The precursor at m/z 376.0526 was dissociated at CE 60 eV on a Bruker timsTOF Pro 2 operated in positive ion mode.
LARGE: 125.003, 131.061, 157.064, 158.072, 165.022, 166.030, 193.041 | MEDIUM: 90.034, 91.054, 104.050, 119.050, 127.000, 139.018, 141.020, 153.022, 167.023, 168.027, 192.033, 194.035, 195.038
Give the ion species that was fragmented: [M+H]+. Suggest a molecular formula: C17H14ClN3O3S. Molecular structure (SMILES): O=S(=O)(Nc1ccc(Cl)cc1-n1cccn1)c1ccc2c(c1)CCO2.
